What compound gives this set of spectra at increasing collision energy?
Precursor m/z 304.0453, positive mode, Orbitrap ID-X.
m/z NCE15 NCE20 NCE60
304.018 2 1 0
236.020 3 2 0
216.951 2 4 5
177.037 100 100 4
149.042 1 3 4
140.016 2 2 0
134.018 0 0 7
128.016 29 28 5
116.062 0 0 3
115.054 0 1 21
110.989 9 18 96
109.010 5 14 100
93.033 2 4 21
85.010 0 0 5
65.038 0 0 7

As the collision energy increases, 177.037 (C10H9OS+) gives way to 109.010 (C6H5S+) as the dominant ion.
1. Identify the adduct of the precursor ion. [M+H]+
2. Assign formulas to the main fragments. 177.037 C10H9OS+, 128.016 C5H6NOS+, 110.989 C5H3OS+, 109.010 C6H5S+, 93.033 C6H5O+
3. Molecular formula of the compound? C15H13NO2S2
4. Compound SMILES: O=C(NCC(c1ccsc1)c1ccco1)c1cccs1
5. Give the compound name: N-[2-(furan-2-yl)-2-(thiophen-3-yl)ethyl]thiophene-2-carboxamide
